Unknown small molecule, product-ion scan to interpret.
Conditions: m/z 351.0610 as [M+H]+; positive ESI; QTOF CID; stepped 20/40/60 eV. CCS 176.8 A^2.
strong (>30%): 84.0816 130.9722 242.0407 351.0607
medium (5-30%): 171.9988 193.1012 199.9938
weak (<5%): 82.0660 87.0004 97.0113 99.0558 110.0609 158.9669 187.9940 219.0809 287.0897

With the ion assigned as [M+H]+, the free molecule has mass 351.0610 - 1.0073 = 350.0537.
Elemental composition C13H19ClN2O3S2 (+3.3 ppm, RDBE 5), picked from 134 formulas within 10 ppm.
Going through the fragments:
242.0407 C11H13ClNOS+, loss of C2H7NO2S
199.9938 C8H7ClNOS+, loss of C5H13NO2S
193.1012 C7H17N2O2S+, loss of C6H3ClOS
130.9722 C5H4ClS+, loss of C8H16N2O3S
84.0816 C5H10N+, loss of C8H10ClNO3S2; tetrahydropyridinium (piperidine type)
The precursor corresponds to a C13H19ClN2O3S2 species with structure C(=O)(Cc1ccc(Cl)s1)N1CCC(NS(=O)(=O)CC)CC1.
